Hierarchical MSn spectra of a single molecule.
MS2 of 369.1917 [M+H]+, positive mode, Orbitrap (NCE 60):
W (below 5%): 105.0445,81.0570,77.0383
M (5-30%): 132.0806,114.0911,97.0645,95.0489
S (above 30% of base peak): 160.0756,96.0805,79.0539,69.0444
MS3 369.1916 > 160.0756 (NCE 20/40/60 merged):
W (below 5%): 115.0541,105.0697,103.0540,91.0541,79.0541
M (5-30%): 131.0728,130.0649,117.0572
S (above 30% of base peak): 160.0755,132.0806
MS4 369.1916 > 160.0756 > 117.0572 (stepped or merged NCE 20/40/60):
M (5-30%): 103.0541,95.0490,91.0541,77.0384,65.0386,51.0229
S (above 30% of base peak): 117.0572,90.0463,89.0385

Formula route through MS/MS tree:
C20H25N4O3+ -(C10H15N3O2)-> C10H10NO+ -(C2H3O)-> C8H7N+
Give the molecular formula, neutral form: C20H24N4O3. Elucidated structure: O=C1CCc2cc(CC(=O)NC3CC(Cn4cccn4)CC3O)ccc2N1.
